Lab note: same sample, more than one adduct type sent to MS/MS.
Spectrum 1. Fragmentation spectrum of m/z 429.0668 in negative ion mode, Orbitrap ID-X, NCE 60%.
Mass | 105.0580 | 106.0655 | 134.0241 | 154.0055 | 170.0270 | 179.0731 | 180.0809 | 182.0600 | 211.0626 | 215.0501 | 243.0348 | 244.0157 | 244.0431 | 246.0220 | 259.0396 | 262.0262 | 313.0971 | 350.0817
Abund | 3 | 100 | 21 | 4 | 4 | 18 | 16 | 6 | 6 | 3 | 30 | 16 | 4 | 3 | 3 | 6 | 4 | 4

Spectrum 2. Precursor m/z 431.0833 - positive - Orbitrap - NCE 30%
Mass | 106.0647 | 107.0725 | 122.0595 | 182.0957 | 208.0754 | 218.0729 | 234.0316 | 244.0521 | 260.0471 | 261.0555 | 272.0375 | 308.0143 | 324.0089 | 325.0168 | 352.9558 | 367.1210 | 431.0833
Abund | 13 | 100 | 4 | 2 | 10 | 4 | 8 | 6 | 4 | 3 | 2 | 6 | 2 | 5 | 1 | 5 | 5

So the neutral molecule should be 430.0741 from 429.0668 as [M-H]-; 430.0760 from 431.0833 as [M+H]+.
formula: C21H19ClN2O4S
fragments: from the [M-H]- precursor, 244.0431 C13H10NO2S-; 244.0157 C13H7ClNO2-; 180.0809 C13H10N-; 134.0241 C7H4NO2-; 106.0655 C7H8N-
smiles: COc1ccc(NC(=O)c2ccc(Cl)c(S(=O)(=O)Nc3cccc(C)c3)c2)cc1
